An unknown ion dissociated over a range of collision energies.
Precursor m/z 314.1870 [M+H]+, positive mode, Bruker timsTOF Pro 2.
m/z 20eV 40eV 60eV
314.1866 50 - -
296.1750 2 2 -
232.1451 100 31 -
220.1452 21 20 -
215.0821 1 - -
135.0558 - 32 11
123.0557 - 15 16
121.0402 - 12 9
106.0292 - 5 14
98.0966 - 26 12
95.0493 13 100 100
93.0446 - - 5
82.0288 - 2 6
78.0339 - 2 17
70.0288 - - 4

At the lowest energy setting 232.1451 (C13H18N3O+) is the base peak; at the highest, 95.0493 (C6H7O+) is.
Formula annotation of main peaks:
232.1451 C13H18N3O+, 220.1452 C12H18N3O+, 135.0558 C7H7N2O+, 123.0557 C6H7N2O+, 121.0402 C6H5N2O+, 106.0292 C6H4NO+, 98.0966 C6H12N+, 95.0493 C6H7O+
Formula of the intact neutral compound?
C18H23N3O2
Structural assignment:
C1C(C)CCCN1C(=O)c1ccc(NCc2ccoc2C)nc1
Give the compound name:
N-[(2-methylfuran-3-yl)methyl]-5-(3-methylpiperidine-1-carbonyl)pyridin-2-amine
